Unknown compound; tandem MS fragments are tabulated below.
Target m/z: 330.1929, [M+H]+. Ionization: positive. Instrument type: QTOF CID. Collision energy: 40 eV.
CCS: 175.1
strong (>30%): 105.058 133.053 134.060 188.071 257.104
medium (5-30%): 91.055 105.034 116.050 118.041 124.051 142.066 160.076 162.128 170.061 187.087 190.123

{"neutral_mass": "329.1852", "fragments": "257.104 C13H13N4O2+, 188.071 C11H10NO2+, 134.060 C8H8NO+, 133.053 C6H5N4+, 105.058 C7H7N+", "diagnostic_ions": "105.034 = benzoyl, 91.055 = benzyl/tropylium", "formula": "C17H23N5O2", "rdbe": "9", "smiles": "CCC(C)NC(=O)c1ccc(CNC(=O)CCn2cncn2)cc1"}
